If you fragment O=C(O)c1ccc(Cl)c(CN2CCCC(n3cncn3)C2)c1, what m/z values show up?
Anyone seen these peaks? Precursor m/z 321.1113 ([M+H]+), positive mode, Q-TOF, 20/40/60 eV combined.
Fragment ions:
+++, above 30% of base peak: 169.0057 [C8H6ClO2+],321.1117 [C15H18ClN4O2+]
++, 5-30%: 77.0395 [C6H5+],84.0816 [C5H10N+],141.0109 [C7H6ClO+],252.0793 [C13H15ClNO2+]
+, below 5%: 113.0160 [C6H6Cl+],123.0005 [C7H4Cl+],125.0160 [C7H6Cl+],238.0385
